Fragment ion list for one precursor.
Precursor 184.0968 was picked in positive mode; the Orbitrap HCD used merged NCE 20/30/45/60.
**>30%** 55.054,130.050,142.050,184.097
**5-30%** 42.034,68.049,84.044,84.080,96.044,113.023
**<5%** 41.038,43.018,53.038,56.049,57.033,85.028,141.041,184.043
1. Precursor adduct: [M+H]+
2. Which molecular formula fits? C9H13NO3
3. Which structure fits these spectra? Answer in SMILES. C1CC1CN1CC(C(=O)O)CC1=O
